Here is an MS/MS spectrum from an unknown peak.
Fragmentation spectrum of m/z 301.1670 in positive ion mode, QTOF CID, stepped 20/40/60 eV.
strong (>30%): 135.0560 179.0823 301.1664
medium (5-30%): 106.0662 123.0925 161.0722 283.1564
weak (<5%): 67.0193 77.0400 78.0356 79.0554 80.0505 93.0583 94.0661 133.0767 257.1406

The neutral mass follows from [M+H]+ as 301.1670 - 1.0073 = 300.1597 Da.
Formula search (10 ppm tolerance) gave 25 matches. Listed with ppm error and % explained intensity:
C13H21FN4O3 -0.2 ppm, 95%
C16H20N4O2 +3.7 ppm, 100%
C9H17FN10O +8.8 ppm, 100%
Equal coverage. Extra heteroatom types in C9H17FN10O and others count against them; C16H20N4O2 stands (+3.7 ppm, RDBE 9).
Here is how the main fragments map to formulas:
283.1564 C16H19N4O+, loss of water (H2O)
179.0823 C9H11N2O2+, loss of C7H10N2
135.0560 C7H7N2O+, loss of C9H14N2O
123.0925 C7H11N2+, loss of C9H10N2O2
106.0662 C7H8N+, loss of C9H13N3O2
Explained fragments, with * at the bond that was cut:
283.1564 *C(C)Cc1c(C(=O)NCCc2cccnc2)n[nH]c1C(*)C
179.0823 *C(=O)c1n[nH]c2c1CC(C)OC2C
123.0925 *NCCc1cccnc1
106.0662 *CCc1cccnc1
The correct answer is rac-(5R,7S)-5,7-dimethyl-N-[2-(pyridin-3-yl)ethyl]-1H,4H,5H,7H-pyrano[3,4-c]pyrazole-3-carboxamide, C16H20N4O2, SMILES CC1Cc2c(C(=O)NCCc3cccnc3)n[nH]c2C(C)O1.
